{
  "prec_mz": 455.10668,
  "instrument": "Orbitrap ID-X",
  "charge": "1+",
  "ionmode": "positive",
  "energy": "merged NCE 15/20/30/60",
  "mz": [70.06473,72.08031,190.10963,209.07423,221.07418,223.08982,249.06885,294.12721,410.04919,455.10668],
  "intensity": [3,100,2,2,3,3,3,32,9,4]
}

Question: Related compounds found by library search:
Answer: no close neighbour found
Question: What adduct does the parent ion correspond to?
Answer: [M+H]+
Question: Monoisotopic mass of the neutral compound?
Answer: 454.0997
Question: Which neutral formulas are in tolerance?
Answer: C15H29ClFO8PS (+0.2 ppm), C20H24Cl2N4O2S (-0.7 ppm), C28H20Cl2N2 (-2.1 ppm), C19H13ClF2N10 (+2.8 ppm), C11H23Cl2F2N8O3P (+4.0 ppm); 184 CHNOPSFCl formulas within 5 ppm
Question: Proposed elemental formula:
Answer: C20H24Cl2N4O2S
Question: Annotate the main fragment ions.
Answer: 410.04919 C18H18Cl2N3O2S+; 294.12721 C14H20N3O2S+; 249.06885 C12H13N2O2S+; 221.07418 C11H13N2OS+; 72.08031 C4H10N+
Question: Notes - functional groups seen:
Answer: amide; tertiary amine; thioether; benzene ring; pyrimidine; aryl chloride
Question: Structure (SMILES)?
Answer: c12c(c(SCC(=O)Nc3ccc(Cl)c(Cl)c3)nc(=O)n1CCN(C)C)CCCC2
